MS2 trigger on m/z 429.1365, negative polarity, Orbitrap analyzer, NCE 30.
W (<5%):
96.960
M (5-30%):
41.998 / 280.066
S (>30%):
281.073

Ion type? [M-H]-
What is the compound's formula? C24H19FN4O3
Report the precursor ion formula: C24H18FN4O3-
Note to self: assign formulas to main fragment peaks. 281.073 C16H10FN2O2-; 280.066 C16H9FN2O2-; 41.998 CNO-
Canonical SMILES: NC(=O)Nc1ccc(CNC(=O)c2ccccc2-c2ncc(-c3ccc(F)cc3)o2)cc1
